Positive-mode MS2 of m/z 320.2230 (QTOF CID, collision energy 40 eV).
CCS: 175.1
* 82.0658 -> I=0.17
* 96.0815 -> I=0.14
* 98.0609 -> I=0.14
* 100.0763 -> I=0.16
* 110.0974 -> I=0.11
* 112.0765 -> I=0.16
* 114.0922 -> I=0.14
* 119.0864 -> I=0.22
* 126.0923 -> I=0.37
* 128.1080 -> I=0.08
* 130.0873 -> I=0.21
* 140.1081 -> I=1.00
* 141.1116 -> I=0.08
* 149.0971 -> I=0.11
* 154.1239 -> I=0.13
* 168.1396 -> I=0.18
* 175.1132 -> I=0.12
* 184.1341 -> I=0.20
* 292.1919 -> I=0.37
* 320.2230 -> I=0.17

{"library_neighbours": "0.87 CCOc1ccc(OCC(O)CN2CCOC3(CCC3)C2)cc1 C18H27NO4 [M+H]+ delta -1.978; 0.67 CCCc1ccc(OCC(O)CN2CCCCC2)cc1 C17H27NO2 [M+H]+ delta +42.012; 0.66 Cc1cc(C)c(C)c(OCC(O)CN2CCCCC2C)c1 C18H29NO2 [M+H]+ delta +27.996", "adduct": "[M+H]+", "formula": "C19H29NO3", "fragments": "292.1919 C17H26NO3+; 140.1081 C8H14NO+; 130.0873 C6H12NO2+; 126.0923 C7H12NO+; 119.0864 C9H11+", "neutral_losses": "C2H4 (ethylene) to 292.1919", "groups": "alcohol, tertiary amine, benzene ring, morpholine", "smiles": "Cc1ccc(C)c(OCC(O)CN2CCOC3(CCC3)C2)c1C"}
